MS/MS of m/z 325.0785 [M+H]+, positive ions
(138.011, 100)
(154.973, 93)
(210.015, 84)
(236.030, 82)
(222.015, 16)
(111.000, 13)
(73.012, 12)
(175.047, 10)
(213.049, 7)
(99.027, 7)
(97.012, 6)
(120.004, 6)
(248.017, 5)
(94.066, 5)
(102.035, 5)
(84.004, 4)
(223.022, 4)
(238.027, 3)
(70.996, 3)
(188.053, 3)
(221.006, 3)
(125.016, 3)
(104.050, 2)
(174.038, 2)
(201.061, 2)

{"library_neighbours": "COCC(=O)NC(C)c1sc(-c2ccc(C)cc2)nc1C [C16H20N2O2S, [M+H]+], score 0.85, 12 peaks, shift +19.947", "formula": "C15H17ClN2O2S", "precursor_ion": "C15H18ClN2O2S+", "fragments": "236.030 C12H11ClNS+, 222.015 C11H9ClNS+, 210.015 C10H9ClNS+, 175.047 C10H9NS+, 111.000 C6H4Cl+", "diagnostic_ions": "125.016 = chlorobenzyl", "groups": "amide; methoxy; benzene ring; thiazole; aryl chloride", "smiles": "COCC(=O)NC(C)c1sc(-c2ccc(Cl)cc2)nc1C", "name": "N-{1-[2-(4-chlorophenyl)-4-methyl-1,3-thiazol-5-yl]ethyl}-2-methoxyacetamide", "instrument": "Bruker timsTOF Pro 2", "collision_energy": "60 eV"}
